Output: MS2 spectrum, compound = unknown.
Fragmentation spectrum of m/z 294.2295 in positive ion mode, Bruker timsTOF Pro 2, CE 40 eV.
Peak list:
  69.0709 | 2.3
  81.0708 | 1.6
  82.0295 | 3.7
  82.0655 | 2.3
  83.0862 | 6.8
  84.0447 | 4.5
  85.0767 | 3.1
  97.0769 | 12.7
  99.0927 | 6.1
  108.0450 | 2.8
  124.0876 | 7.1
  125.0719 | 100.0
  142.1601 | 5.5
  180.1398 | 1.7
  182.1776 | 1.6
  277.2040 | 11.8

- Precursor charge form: [M+H]+
- NEUTRAL_LOSSES: H3N (ammonia) to 277.2040
- So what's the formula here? C15H27N5O
- Any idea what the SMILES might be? O=C(NCCCC1CCCCC1)c1cn(CCCN)nn1
